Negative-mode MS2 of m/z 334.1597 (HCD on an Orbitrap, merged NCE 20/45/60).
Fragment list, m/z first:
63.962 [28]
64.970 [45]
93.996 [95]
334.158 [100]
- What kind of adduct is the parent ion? [M-H]-
- Elemental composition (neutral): C17H25N3O2S
- Label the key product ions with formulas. 93.996 CH4NO2S-, 64.970 HO2S-, 63.962 O2S-
- Class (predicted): Indoles
- Give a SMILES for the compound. CNS(=O)(=O)CCc1ccc2[nH]cc(C3CCN(C)CC3)c2c1
- What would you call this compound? naratriptan
